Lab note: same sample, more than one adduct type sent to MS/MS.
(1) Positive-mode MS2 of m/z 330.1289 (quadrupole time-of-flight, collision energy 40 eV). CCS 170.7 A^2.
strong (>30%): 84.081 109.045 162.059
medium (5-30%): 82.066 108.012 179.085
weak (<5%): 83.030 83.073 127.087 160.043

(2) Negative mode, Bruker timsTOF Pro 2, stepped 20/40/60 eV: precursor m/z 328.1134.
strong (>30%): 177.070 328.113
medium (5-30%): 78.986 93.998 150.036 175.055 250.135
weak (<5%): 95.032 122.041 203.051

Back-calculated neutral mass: 329.1216 from 330.1289 as [M+H]+; 329.1207 from 328.1134 as [M-H]-.
Q: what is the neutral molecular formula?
C14H20FN3O3S
Major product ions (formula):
from the [M-H]- precursor, 250.135 C13H17FN3O-, 177.070 C6H13N2O2S-, 150.036 C8H5FNO-, 93.998 CH4NO2S-, 78.986 CH3O2S-
Inferred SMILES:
CS(=O)(=O)N1CCC(CNC(=O)NCc2ccc(F)cc2)C1
